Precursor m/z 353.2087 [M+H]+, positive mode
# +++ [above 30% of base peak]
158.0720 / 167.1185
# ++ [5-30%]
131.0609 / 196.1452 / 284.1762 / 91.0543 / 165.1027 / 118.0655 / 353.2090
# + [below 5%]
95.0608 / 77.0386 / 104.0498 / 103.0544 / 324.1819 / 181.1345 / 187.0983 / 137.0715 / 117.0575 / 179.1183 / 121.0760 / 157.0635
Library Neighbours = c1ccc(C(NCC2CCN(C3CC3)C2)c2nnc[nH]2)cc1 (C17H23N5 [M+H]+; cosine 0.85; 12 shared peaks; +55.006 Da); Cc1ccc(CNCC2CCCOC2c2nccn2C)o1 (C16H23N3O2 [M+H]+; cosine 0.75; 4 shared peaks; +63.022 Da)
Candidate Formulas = C11H26ClFN10 (-0.1 ppm), C19H24N6O (+0.7 ppm), C18H34ClFOS (+3.2 ppm), C24H26F2 (+3.3 ppm), C16H34ClN2O2P (-9.1 ppm); 37 CHNOPSFCl formulas within 10 ppm
Formula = C19H24N6O
Fragments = 167.1185 C9H15N2O+; 158.0720 C9H8N3+; 131.0609 C8H7N2+
Diagnostic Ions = 91.0543 = benzyl/tropylium, 77.0386 = phenyl
Smiles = [nH]1cnnc1C(NCC1CCCOC1c1ccnn1C)c1ccccc1
Instrument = Bruker timsTOF Pro 2
Collision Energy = stepped 20/40/60 eV
Ccs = 181.7
